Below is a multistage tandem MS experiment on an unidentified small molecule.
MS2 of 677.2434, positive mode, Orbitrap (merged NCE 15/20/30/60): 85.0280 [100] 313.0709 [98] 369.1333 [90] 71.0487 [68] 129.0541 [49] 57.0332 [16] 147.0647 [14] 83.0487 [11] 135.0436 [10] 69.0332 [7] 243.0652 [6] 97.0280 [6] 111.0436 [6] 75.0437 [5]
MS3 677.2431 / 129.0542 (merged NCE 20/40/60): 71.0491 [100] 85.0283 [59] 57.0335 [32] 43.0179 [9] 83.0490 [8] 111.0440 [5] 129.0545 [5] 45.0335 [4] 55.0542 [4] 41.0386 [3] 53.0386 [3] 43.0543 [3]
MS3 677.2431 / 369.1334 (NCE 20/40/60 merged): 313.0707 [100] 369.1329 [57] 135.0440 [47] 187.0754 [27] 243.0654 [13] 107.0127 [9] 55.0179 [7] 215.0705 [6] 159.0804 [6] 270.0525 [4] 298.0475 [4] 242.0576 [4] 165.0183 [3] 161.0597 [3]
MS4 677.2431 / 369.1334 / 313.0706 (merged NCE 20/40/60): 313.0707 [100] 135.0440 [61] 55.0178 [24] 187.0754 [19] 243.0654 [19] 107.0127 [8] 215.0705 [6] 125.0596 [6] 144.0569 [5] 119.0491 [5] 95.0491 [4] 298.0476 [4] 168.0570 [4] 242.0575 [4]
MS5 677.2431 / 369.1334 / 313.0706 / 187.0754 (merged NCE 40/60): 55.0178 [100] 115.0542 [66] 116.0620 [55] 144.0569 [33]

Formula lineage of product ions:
C33H41O15+, minus C27H32O12 gives C6H9O3+
C33H41O15+, minus C12H20O9 gives C21H21O6+, minus C4H8 gives C17H13O6+
adduct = [M+H]+
formula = C33H40O15
class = Flavonoids / Flavonoid glycosides
smiles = COc1ccc(-c2oc3c(CC=C(C)C)c(O)cc(O)c3c(=O)c2OC2OC(C)C(O)C(O)C2OC2OC(CO)C(O)C(O)C2O)cc1
name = Sagittatoside A
reported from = Epimedium sagittatum, Epimedium grandiflorum, Epimedium diphyllum
